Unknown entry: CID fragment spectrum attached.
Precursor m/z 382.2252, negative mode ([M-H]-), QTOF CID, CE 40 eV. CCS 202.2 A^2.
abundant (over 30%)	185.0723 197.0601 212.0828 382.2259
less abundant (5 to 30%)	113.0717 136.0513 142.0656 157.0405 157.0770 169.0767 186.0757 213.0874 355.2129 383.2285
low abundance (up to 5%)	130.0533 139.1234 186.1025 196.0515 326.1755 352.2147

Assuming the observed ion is [M-H]-, M is 382.2252 + 1.0073 = 383.2325 Da.
Candidates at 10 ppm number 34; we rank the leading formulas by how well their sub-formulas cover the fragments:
C21H29N5O2 +0.9 ppm, 92%
C16H30ClN9 +3.1 ppm, 87%
C12H31FN9O2P +0.6 ppm, 86%
C16H30ClN9 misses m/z 352.2147; C21H29N5O2 gets it as C20H26N5O-.
Consensus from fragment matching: C21H29N5O2 (+0.9 ppm error, RDBE 10).
Subformula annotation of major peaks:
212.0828 C12H10N3O-, loss of C9H18N2O
185.0723 C11H9N2O-, loss of C10H19N3O
169.0767 C11H9N2-, loss of C10H19N3O2
157.0770 C10H9N2-, loss of C11H19N3O2
142.0656 C10H8N-, loss of C11H20N4O2
136.0513 C6H6N3O-, loss of C15H22N2O
113.0717 C5H9N2O-, loss of C16H19N3O
Bond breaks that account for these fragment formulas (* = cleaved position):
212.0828 *C(=O)Nc1cnn(-c2ccccc2)c1CC
169.0767 *c1cnn(-c2ccccc2)c1CC
157.0770 *Cc1c(*)cnn1-c1ccccc1
136.0513 *C(=O)Nc1cnn(*)c1CC
Pretty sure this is 6-ethyl-N-(5-ethyl-1-phenyl-1H-pyrazol-4-yl)-2-oxa-6,9-diazaspiro[4.5]decane-9-carboxamide, C21H29N5O2, SMILES CCc1c(NC(=O)N2CCN(CC)C3(CCOC3)C2)cnn1-c1ccccc1.
